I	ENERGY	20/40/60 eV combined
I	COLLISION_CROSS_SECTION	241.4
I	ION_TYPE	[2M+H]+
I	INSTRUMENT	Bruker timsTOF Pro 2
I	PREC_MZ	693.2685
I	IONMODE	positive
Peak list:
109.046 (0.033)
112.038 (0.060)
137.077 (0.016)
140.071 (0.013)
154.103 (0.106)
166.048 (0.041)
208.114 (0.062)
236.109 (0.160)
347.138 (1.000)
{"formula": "C16H18F4N2O2", "smiles": "O=C(NCCCc1cccc(F)c1)C1CC(=O)N(CC(F)(F)F)C1"}
